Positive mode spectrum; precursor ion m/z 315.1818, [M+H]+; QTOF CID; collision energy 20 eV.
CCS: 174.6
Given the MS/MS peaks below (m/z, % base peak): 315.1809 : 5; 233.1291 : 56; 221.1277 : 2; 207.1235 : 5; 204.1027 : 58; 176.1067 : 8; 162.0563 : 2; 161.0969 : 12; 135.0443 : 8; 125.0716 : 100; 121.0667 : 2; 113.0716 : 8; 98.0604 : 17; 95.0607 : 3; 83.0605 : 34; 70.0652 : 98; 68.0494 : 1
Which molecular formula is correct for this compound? C17H22N4O2. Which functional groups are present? methoxy, urea, benzene ring, pyrrolidine, pyrazole. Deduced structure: COc1ccc(C2CCCN2C(=O)NCc2c[nH]nc2C)cc1.
